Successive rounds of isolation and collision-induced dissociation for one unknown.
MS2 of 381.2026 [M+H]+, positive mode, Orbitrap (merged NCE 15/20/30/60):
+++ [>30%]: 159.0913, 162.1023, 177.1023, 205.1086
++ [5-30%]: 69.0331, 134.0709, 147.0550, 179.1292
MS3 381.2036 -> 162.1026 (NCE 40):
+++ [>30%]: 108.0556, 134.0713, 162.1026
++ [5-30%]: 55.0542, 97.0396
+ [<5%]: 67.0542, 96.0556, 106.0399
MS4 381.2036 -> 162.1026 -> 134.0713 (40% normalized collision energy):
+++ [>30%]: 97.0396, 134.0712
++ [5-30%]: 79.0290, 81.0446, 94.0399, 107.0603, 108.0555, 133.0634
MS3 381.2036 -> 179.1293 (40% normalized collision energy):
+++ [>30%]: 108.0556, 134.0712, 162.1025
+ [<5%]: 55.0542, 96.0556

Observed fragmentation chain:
C20H25N6O2+ -(C11H13N3O2)-> C9H12N3+ -(C2H4)-> C7H8N3+
C20H25N6O2+ -(C11H10N2O2)-> C9H15N4+
Identify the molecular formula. C20H24N6O2. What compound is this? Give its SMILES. O=C(Nc1ccccc1N1CCCC1=O)NC1CCCN(c2ncccn2)C1.
